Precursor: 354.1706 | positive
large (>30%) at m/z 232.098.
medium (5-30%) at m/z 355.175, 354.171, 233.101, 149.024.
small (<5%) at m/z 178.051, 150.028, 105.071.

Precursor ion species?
[M+H]+
Neutral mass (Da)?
353.1627
Which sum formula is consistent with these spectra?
C21H23NO4
Which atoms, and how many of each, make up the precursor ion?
C21H24NO4+
Candidate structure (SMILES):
O=C(O)c1ccc(C(=O)N2CCC(OCCc3ccccc3)CC2)cc1
Instrument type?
Bruker timsTOF Pro 2
Which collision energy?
20 eV
Collision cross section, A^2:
184.2
